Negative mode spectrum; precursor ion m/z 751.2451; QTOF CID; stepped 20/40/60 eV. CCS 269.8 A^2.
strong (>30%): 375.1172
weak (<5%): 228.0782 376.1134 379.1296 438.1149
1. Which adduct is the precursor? [2M-H]-
2. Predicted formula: C19H21FN2O3S
